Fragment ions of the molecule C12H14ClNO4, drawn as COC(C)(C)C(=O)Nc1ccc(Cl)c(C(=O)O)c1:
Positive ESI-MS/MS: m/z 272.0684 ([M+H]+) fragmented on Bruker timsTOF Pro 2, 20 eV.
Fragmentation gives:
• 212.0482 — 1.00 (C10H11ClNO2+);
• 222.0326 — 0.18 (C11H9ClNO2+);
• 73.0655 — 0.05 (C4H9O+);
• 240.0425 — 0.05 (C11H11ClNO3+);
• 168.0585 — 0.03 (C9H11ClN+);
• 196.0536 — 0.02 (C10H11ClNO+);
• 160.0761 — 0.02 (C10H10NO+)
Ion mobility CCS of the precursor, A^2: 163.3
